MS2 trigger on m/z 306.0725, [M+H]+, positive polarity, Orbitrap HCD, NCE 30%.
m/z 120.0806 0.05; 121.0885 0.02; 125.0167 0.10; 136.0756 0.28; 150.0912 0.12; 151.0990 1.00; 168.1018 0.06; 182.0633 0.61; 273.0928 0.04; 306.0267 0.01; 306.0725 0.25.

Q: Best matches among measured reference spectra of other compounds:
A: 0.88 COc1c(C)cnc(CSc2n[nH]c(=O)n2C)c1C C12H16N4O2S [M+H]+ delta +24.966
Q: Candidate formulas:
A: C13H17ClFNO2S (-0.1 ppm), C12H17FNO3PS (+0.5 ppm), C14H15N3OS2 (-1.4 ppm), C8H18Cl2FN5S (+2.7 ppm), C22H8FN (+3.8 ppm); 30 CHNOPSFCl formulas within 5 ppm
Q: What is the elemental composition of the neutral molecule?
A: C14H15N3OS2
Q: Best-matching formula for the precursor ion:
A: C14H16N3OS2+
Q: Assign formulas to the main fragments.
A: 182.0633 C9H12NOS+, 151.0990 C9H13NO+, 136.0756 C8H10NO+
Q: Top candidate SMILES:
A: COc1c(C)cnc(CSc2nc3sccc3[nH]2)c1C
